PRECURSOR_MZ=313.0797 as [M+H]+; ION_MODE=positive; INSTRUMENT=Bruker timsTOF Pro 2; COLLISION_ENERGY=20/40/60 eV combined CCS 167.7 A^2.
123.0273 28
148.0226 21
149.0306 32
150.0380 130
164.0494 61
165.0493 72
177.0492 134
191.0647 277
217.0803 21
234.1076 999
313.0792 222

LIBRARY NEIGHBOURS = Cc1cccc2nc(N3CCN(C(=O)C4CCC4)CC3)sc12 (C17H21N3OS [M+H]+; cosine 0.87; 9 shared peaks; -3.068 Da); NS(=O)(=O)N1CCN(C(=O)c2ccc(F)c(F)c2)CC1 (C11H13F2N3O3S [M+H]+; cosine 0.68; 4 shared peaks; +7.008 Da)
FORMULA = C12H16N4O2S2
FRAGMENTS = 234.1076 C12H16N3S+, 191.0647 C10H11N2S+, 177.0492 C9H9N2S+, 165.0493 C8H9N2S+, 150.0380 C8H8NS+, 149.0306 C8H7NS+
GROUPS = sulfonamide; benzene ring; piperazine; thiazole
SMILES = Cc1cccc2sc(N3CCN(S(N)(=O)=O)CC3)nc12
